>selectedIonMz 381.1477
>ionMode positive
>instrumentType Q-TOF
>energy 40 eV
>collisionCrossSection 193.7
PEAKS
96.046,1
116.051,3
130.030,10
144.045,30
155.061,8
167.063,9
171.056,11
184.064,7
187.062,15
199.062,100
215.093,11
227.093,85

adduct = [M+H]+
candidate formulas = C13H22ClF5N4O (+0.5 ppm), C16H26FO7P (+1.1 ppm), C19H17FN6O2 (+1.9 ppm), C14H27ClF2O7 (-2.4 ppm), C13H19F3N6O4 (-4.1 ppm); 116 CHNOPSFCl formulas within 10 ppm
formula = C19H17FN6O2
smiles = C(C)n1c(=O)c2ccccc2n2c(CNc3ccc(C(N)=O)c(F)c3)nnc12
